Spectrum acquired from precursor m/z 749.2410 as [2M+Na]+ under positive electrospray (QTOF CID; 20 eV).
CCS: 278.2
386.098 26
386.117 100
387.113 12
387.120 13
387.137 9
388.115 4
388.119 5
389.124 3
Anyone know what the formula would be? C17H21N3O4S.
